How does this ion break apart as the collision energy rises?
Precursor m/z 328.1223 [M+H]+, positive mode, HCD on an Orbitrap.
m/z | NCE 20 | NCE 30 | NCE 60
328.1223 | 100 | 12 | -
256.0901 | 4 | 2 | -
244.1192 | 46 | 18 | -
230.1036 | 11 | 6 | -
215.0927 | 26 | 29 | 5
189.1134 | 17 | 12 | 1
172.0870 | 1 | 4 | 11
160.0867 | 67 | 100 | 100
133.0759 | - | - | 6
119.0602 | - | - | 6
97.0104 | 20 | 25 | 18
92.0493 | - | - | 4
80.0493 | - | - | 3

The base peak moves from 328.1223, C16H18N5OS+, at the lowest energy to 160.0867, C9H10N3+, at the highest.
formula: C16H17N5OS
smiles: c1(C)cc2ncc3c(n2n1)CCN(C(=O)NCc1cccs1)C3
